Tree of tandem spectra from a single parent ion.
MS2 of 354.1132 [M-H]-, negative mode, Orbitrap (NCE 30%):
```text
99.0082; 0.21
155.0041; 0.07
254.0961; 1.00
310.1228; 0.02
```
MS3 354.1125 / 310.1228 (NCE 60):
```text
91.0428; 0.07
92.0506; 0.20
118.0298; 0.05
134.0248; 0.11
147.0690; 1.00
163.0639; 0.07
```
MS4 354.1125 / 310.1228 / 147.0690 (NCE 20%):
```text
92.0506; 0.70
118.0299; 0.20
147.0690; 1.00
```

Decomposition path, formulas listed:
C15H20N3O5S-, minus CO2 gives C14H20N3O3S-, minus C5H11N2O2S gives C9H9NO-
1. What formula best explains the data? C15H21N3O5S
2. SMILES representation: CN1CCN(S(=O)(=O)c2ccc(NC(=O)CCC(=O)O)cc2)CC1
